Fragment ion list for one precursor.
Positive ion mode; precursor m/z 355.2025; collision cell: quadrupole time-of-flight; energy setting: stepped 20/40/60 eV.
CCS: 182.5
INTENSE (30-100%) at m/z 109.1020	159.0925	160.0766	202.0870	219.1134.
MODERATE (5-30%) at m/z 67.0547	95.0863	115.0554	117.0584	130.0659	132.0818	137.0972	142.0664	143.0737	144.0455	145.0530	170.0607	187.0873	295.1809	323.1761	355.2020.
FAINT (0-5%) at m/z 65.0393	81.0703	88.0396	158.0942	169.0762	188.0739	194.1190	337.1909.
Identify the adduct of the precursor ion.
[M+H]+
Computed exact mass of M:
354.1943
Assigned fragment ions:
219.1134 C12H15N2O2+, 202.0870 C12H12NO2+, 160.0766 C10H10NO+, 159.0925 C10H11N2+, 109.1020 C8H13+
Identify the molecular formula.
C21H26N2O3
RDBE:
10
What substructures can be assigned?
ester; amide; methoxy; benzene ring; indole
Structure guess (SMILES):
COC(=O)C(Cc1c[nH]c2ccccc12)NC(=O)CC1CC2CCC1C2
